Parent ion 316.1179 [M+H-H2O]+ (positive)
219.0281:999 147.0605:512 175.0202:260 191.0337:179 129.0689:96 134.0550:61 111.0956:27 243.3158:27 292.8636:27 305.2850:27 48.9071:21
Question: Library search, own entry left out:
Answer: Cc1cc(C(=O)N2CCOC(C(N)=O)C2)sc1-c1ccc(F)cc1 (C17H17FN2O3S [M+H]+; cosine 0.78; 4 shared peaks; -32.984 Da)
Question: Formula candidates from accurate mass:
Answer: C18H20FNO2S (+3.9 ppm), C10H17ClFN9O (-5.0 ppm), C8H18F3N7O2S (+5.1 ppm), C10H24NO9P (+7.0 ppm), C11H21F2NO8 (-7.0 ppm); 58 CHNOPSFCl formulas within 10 ppm
Question: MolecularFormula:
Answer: C18H20FNO2S
Question: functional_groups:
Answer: amide; alcohol; benzene ring; thiophene; aryl fluoride
Question: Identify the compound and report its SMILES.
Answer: Cc1sc(C(=O)N(C)CC(O)C2CC2)cc1-c1ccc(F)cc1
Question: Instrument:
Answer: Bruker timsTOF Pro 2
Question: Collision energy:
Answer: 40 eV
Question: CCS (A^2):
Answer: 181.7
